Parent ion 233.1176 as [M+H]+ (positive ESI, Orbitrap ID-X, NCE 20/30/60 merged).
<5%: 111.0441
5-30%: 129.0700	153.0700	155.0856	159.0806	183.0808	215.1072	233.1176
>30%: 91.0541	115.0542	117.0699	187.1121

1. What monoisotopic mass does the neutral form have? 232.1099
2. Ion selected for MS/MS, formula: C14H17O3+
3. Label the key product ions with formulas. 187.1121 C13H15O+, 117.0699 C9H9+, 91.0541 C7H7+
4. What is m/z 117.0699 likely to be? C9H9+
5. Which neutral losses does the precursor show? CH2O2 (formic acid (or H2O + CO)) to 187.1121
6. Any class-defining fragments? 91.0541 = benzyl/tropylium
7. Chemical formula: C14H16O3
8. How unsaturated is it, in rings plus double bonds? 7
9. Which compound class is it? Kavalactones
10. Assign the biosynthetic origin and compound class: Shikimates and Phenylpropanoids / Styrylpyrones / Kavalactones and derivatives
11. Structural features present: lactone, methoxy, benzene ring
12. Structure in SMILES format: COC1=CC(=O)OC(CCc2ccccc2)C1
13. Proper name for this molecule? Dihydrokavain
14. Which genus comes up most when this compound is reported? Piper
